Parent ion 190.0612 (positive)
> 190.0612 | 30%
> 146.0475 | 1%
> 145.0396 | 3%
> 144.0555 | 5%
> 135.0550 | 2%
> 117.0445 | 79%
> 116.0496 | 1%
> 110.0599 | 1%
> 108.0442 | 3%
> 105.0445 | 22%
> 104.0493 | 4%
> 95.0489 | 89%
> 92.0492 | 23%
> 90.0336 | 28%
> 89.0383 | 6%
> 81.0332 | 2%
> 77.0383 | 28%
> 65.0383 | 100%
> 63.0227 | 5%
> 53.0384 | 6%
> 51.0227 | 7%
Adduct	[M+H]+
Candidate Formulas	C9H7N3O2 (+0.5 ppm), C6H11ClF3N (+3.8 ppm), C4H10F3N3S (-4.4 ppm)
Formula	C9H7N3O2
Precursor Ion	C9H8N3O2+
Smiles	O=C(O)c1ncn(-c2ccccc2)n1
Instrument	Orbitrap ID-X
Collision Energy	NCE 60%
